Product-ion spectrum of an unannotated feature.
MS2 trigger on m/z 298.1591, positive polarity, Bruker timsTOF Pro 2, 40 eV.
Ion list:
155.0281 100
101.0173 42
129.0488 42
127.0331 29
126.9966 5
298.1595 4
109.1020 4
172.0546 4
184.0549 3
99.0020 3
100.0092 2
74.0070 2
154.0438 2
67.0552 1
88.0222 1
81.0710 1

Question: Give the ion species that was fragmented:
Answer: [M+H]+
Question: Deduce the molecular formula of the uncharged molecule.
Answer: C14H23N3O2S
Question: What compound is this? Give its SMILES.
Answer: CCNc1ncc(C(=O)NCC2CCCC(C)(C)O2)s1
